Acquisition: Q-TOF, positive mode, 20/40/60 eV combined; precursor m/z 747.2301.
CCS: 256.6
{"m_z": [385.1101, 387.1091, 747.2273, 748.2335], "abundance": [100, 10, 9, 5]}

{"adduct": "[2M+Na]+", "formula": "C20H18N4OS", "precursor_ion": "C40H36N8NaO2S2+", "fragments": "385.1101 C20H18N4NaOS+", "rdbe": "14"}
